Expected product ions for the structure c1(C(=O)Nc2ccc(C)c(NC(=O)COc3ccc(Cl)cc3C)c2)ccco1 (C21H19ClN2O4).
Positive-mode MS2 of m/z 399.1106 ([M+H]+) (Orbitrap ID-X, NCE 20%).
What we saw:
- [95.0128,3%]
- [147.0677,4%]
- [149.0707,2%]
- [155.0257,11%]
- [161.0708,84%]
- [189.0657,6%]
- [201.1019,9%]
- [215.0816,17%]
- [216.0890,3%]
- [217.0972,16%]
- [229.0971,23%]
- [257.0921,14%]
- [258.0998,7%]
- [331.0842,13%]
- [381.1003,4%]
- [399.1101,100%]
